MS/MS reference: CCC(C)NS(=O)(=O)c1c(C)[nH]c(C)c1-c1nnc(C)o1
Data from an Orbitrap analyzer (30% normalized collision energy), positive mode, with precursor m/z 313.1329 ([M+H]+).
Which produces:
strong (>30%): 240.0433 [C9H10N3O3S+] 257.0699 [C9H13N4O3S+]
medium (5-30%): 192.0761
weak (<5%): 135.0547 169.0188 215.0590 [C7H11N4O2S+] 313.1326 [C13H21N4O3S+]
